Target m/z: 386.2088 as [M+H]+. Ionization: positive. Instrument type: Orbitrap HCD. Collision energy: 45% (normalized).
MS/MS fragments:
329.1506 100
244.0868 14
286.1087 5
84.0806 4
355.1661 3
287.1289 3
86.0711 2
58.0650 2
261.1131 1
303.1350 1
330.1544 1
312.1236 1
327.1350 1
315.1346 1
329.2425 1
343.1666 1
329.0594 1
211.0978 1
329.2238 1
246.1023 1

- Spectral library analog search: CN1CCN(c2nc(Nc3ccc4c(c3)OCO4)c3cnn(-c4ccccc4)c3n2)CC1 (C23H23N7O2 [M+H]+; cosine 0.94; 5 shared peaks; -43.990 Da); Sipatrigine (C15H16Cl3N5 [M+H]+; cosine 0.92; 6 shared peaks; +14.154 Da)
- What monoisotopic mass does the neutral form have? 385.2015
- Candidate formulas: C22H23N7 (+0.1 ppm), C14H33ClN5O3P (+1.5 ppm), C19H32FN3S2 (-1.7 ppm), C13H32ClN7O2S (-3.0 ppm), C12H29FN7O4P (+3.3 ppm); 30 CHNOPSFCl formulas within 5 ppm
- Determine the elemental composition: C22H23N7
- What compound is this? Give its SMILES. c1cccc(-n2ncc3c(Nc4ccccc4)nc(N4CCN(C)CC4)nc32)c1
